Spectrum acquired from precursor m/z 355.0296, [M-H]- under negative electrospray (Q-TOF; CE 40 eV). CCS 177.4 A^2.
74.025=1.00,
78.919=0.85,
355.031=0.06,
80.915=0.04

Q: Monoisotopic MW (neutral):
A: 356.0372
Q: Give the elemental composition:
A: C14H17BrN2O4
Q: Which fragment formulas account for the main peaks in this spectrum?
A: 78.919 Br-; 74.025 C2H4NO2-
Q: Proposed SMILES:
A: c1(Br)ccccc1C1CN(CC(=O)NCC(=O)O)CCO1
